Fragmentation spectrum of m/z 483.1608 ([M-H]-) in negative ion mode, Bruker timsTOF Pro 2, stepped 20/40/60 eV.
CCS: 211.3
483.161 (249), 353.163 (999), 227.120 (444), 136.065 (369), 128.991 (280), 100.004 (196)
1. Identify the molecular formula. C25H26ClFN4O3
2. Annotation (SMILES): Cc1nn(Cc2ccccc2)c(C)c1C1COCCN1C(=O)CNC(=O)c1c(F)cccc1Cl
